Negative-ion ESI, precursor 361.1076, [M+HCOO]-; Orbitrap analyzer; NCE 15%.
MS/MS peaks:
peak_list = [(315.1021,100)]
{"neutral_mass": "316.1093", "candidate_formulas": "C13H20N2O5S (+0.3 ppm), C16H17ClN4O (+1.0 ppm), C14H21FN2OS2 (+4.6 ppm); 29 CHNOPSFCl formulas within 5 ppm", "formula": "C13H20N2O5S", "rdbe": "5", "smiles": "CCC1(NC(=O)c2cc(S(N)(=O)=O)c(C)o2)CCOCC1"}
